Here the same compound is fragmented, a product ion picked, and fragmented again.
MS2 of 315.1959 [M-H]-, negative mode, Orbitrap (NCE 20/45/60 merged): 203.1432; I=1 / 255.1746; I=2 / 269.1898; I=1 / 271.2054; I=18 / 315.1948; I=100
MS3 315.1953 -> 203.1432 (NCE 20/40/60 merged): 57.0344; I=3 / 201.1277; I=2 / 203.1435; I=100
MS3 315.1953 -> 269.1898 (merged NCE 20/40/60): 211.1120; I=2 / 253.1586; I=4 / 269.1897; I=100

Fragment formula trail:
C20H27O3- -(C6H8O2)-> C14H19O-
C20H27O3- -(CH2O2)-> C19H25O-
1. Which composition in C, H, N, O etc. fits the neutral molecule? C20H28O3
2. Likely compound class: Lipids and lipid-like molecules > Prenol lipids > Diterpenoids
3. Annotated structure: C=CC1(C)CC2CCC3C(C)(C(=O)O)CCCC3(C)C2=CC1=O
